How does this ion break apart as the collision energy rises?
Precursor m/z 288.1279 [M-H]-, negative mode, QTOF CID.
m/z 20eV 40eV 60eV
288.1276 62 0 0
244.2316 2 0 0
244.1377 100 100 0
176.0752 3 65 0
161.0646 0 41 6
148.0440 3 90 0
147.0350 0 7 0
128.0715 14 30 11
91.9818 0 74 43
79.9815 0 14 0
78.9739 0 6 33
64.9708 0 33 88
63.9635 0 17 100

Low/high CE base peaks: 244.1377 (C12H22NO2S-) / 63.9635 (O2S-).
FRAGMENTS	244.1377 C12H22NO2S-, 176.0752 C7H14NO2S-, 161.0646 C7H13O2S-, 148.0440 C5H10NO2S-, 128.0715 C6H10NO2-, 91.9818 CH2NO2S-, 79.9815 H2NO2S-, 78.9739 HNO2S-
FORMULA	C13H23NO4S
SMILES	CC1CN(S(=O)(=O)CC2CCCCC2)CC1C(=O)O
